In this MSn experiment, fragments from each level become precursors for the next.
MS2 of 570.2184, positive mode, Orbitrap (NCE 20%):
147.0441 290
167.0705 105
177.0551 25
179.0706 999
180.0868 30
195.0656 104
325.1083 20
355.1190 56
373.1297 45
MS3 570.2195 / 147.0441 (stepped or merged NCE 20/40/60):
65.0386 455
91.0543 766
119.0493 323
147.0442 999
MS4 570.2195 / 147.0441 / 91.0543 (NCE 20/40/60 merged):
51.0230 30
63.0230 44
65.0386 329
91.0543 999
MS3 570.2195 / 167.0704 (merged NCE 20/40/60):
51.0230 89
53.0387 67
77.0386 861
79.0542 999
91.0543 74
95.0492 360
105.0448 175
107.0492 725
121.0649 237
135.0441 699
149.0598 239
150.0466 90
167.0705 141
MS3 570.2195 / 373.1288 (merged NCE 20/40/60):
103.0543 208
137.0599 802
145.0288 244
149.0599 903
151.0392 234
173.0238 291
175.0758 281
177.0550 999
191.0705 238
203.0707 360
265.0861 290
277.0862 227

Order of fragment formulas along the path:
C26H36NO13+, minus C17H29NO11 gives C9H7O2+, minus C2O2 gives C7H7+
C26H36NO13+, minus C17H25NO10 gives C9H11O3+
C26H36NO13+, minus C6H15NO6 gives C20H21O7+
Adduct	[M+NH4]+
Formula	C26H32O13
Np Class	Shikimates and Phenylpropanoids > Lignans > Furofuranoid lignans
Smiles	COc1cc(C2OCC3(O)C(c4ccc(OC5OC(CO)C(O)C(O)C5O)c(OC)c4)OCC23O)ccc1O
Name	Prinsepiol-4-O-Beta-D-Glucopyranoside
